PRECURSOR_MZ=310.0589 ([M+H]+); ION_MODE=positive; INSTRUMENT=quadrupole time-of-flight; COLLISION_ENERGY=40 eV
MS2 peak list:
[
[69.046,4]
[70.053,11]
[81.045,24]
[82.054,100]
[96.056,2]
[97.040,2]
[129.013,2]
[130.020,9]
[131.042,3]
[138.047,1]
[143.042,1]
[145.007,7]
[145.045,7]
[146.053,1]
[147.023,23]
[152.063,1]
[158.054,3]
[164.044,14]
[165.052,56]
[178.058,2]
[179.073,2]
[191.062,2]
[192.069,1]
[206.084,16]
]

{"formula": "C9H10F3N5O2S", "smiles": "c1(NS(=O)(=O)c2cnn(C)c2)cn(C)nc1C(F)(F)F"}
